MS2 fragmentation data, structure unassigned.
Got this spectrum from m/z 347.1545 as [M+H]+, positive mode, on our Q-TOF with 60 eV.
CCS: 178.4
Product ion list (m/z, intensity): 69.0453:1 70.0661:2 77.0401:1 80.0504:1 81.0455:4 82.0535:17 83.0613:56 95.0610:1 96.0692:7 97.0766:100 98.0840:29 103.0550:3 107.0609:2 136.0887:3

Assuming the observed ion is [M+H]+, M is 347.1545 - 1.0073 = 346.1472 Da.
Candidates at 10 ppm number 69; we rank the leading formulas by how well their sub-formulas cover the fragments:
C10H22N10S2 +0.6 ppm, 100%
C15H16F2N8 +1.8 ppm, 100%
C17H22N4O2S +2.5 ppm, 100%
Explained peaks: C17H22N4O2S ties C10H22N10S2. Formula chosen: C17H22N4O2S (+2.5 ppm, RDBE 9).
So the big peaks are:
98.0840 C5H10N2+, loss of C12H13N2O2S
97.0766 C5H9N2+, loss of C12H14N2O2S
96.0692 C5H8N2+, loss of C12H15N2O2S
83.0613 C4H7N2+, loss of C13H16N2O2S
82.0535 C4H6N2+, loss of C13H17N2O2S
81.0455 C4H5N2+, loss of C13H18N2O2S
Possible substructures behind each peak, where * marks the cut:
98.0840 *C1CN(*)CCN1C
97.0766 *C1CN(*)CCN1C
83.0613 *c1nccn1C
82.0535 *c1nccn1C
Pretty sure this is C=Cc1ccc(S(=O)(=O)N2CCN(C)C(c3nccn3C)C2)cc1 - formula checks out as C17H22N4O2S.
Stereochemical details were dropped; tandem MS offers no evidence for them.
